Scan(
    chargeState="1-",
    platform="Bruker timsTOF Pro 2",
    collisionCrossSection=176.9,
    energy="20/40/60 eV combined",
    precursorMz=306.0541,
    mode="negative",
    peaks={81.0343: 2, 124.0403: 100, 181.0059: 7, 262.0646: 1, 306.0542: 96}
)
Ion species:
[M-H]-
Elemental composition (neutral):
C15H14ClNO4
Calculated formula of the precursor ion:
C15H13ClNO4-
Annotated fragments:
181.0059 C9H6ClO2-; 124.0403 C6H6NO2-
Suggested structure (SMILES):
Cc1ccc(C(=O)NC(CC(=O)O)c2cccc(Cl)c2)o1
Molecule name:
3-(3-chlorophenyl)-3-[(5-methylfuran-2-yl)formamido]propanoic acid
